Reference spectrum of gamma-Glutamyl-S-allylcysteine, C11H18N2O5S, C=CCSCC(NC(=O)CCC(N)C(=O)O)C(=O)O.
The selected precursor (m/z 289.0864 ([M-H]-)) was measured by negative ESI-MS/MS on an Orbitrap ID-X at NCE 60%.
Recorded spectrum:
strong (>30%): 73.0111 [C3H5S-] 128.0346
medium (5-30%): 41.9980 [CNO-] 74.0241 [C2H4NO2-] 84.0449 [C4H6NO-] 86.0241 [C3H4NO2-]
weak (<5%): 82.0292 [C4H4NO-] 127.0869
